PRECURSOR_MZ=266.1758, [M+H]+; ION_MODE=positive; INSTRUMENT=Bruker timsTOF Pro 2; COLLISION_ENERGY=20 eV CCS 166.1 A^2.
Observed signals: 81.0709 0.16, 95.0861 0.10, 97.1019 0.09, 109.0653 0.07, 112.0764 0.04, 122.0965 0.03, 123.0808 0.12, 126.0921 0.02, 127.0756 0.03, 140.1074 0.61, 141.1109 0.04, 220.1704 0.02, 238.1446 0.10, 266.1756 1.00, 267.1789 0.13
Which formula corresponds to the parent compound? C15H23NO3. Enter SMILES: C(=O)(O)C1CCC(NC(=O)C2(CC=C)CCC2)CC1.
